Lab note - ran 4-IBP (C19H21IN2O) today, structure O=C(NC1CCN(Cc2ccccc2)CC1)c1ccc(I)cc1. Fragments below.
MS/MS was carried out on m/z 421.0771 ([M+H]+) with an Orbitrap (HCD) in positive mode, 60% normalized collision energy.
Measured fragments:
intense: 91.0537 [C7H7+]
moderate: 230.9301 [C7H4IO+]
faint: 65.0382 [C5H5+] 82.0647 [C5H8N+] 174.1273 [C12H16N+]
